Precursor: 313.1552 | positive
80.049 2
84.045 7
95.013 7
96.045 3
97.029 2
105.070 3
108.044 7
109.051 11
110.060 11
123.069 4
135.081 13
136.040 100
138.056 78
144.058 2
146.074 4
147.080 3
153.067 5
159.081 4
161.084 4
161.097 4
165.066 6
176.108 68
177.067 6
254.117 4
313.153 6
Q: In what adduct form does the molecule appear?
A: [M+H]+
Q: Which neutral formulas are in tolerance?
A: C18H20N2O3 (+1.7 ppm), C9H25N6O2PS (-5.8 ppm), C13H18F2N6O (-9.9 ppm); 37 CHNOPSFCl formulas within 10 ppm
Q: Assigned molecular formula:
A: C18H20N2O3
Q: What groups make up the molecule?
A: amide; methoxy; benzene ring; pyridine
Q: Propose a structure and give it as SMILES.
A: COc1ccc2c(c1)CCCN(C(=O)c1ccc(=O)n(C)c1)C2
Q: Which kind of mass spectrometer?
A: Bruker timsTOF Pro 2
Q: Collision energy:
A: 40 eV
Q: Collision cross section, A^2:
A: 175.2
